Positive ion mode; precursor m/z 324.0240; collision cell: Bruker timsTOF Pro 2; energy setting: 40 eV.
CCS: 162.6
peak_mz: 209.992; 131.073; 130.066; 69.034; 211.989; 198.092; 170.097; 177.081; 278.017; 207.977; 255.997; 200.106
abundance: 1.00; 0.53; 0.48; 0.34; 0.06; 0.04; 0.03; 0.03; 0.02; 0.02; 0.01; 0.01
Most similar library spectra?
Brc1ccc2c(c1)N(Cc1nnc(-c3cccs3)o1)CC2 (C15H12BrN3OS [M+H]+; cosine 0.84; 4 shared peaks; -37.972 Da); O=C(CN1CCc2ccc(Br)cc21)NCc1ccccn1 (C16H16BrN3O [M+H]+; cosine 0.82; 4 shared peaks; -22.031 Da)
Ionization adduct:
[M+H]+
Best-fit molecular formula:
C14H14BrNO3
Deduce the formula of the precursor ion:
C14H15BrNO3+
Structural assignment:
C1(C(=O)O)CCN(C(=O)C2CC2)c2ccc(Br)cc21
